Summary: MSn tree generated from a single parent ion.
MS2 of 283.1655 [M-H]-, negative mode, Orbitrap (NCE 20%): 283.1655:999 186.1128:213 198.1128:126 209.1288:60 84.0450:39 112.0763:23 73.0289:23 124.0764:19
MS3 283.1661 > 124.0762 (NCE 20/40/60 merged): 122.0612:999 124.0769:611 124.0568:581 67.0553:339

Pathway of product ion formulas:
C14H23N2O4- -(C7H13NO3)-> C7H10NO-
Which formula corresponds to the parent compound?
C14H24N2O4
Which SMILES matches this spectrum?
CC(O)(CO)CNC(=O)C1CCCN(C(=O)C2CC2)C1
What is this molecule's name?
1-cyclopropanecarbonyl-N-(2,3-dihydroxy-2-methylpropyl)piperidine-3-carboxamide
